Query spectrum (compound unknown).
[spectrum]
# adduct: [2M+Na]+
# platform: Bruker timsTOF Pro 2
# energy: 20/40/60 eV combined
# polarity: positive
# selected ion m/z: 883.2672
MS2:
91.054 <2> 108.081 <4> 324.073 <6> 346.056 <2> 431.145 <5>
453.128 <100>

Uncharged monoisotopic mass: 430.1390
Determine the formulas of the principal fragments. 324.073 C15H10N5O4+; 108.081 C7H10N+
Which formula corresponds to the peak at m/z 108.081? C7H10N+
Peaks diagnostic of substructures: 91.054 = benzyl/tropylium
Which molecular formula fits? C22H18N6O4
What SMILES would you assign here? n1cccnc1-c1noc(=O)n1CC(=O)Nc1ccccc1C(=O)NCc1ccccc1
